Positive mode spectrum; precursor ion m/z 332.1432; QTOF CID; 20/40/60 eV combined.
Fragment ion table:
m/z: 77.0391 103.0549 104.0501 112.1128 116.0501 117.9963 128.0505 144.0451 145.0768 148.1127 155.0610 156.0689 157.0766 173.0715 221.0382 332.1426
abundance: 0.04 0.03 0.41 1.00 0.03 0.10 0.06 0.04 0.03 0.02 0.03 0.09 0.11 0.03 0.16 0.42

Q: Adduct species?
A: [M+H]+
Q: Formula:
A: C17H21N3O2S
Q: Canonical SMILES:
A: CC1CCN(S(=O)(=O)c2cnc(-c3ccccc3)nc2)C(C)C1
